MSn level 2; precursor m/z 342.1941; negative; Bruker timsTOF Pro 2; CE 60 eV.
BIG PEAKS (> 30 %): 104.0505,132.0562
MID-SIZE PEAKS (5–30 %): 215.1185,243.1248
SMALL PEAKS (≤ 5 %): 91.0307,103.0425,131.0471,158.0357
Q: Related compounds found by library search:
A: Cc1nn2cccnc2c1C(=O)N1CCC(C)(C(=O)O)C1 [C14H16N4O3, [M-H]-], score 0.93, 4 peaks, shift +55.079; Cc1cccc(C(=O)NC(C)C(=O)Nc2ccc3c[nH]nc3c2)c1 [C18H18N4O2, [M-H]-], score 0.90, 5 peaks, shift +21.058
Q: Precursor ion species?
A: [M-H]-
Q: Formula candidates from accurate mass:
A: C18H25N5O2 (+1.6 ppm), C14H30FNO7 (+2.2 ppm), C10H30ClN9S (-5.7 ppm), C15H29N5O2S (-8.2 ppm), C13H23F2N9 (-9.0 ppm); 29 CHNOPSFCl formulas within 10 ppm
Q: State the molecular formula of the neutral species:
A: C18H25N5O2
Q: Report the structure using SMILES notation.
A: CC(C)CNC(=O)N1CCCC(C(=O)Nc2ccc3c[nH]nc3c2)C1
